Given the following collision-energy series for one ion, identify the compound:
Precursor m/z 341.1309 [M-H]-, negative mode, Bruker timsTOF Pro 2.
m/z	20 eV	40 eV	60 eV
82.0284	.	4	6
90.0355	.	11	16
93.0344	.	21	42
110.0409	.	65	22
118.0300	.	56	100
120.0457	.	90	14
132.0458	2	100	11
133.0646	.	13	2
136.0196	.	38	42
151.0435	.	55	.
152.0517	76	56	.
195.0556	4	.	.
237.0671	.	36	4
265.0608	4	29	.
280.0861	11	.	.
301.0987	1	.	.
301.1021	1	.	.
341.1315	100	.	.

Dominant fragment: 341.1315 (C19H18FN2O3-) at low energy, 118.0300 (C7H4NO-) at high energy.
1. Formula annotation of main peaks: 280.0861 C16H12N2O3-; 265.0608 C15H9N2O3-; 237.0671 C14H9N2O2-; 152.0517 C8H7FNO-; 151.0435 C8H6FNO-; 133.0646 C9H9O-; 132.0458 C8H6NO-; 120.0457 C7H6NO-
2. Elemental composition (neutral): C19H19FN2O3
3. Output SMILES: C=CCOc1ccccc1CNC(=O)c1cc(NC(C)=O)ccc1F
